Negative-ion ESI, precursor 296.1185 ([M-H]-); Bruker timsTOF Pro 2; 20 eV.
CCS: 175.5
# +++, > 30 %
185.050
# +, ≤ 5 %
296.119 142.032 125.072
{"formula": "C12H19N5O2S", "fragments": "185.050 C6H9N4OS-", "smiles": "C1CC(n2nnnc2SC(C)C(=O)NC2CC2)CCO1"}
